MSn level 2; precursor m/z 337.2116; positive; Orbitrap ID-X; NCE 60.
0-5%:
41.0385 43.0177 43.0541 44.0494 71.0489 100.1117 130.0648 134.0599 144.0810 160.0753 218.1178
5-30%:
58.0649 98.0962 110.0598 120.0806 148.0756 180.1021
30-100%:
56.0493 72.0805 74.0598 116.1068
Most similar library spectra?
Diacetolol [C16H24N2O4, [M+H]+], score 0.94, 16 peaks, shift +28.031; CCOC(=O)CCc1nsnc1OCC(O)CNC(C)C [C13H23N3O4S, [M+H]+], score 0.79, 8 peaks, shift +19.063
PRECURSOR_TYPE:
[M+H]+
State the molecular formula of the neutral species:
C18H28N2O4
Groups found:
amide; ketone; alcohol; secondary amine; benzene ring
Exam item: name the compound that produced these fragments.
acebutolol
Structure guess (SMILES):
N(C(=O)CCC)c1ccc(OCC(O)CNC(C)C)c(C(C)=O)c1
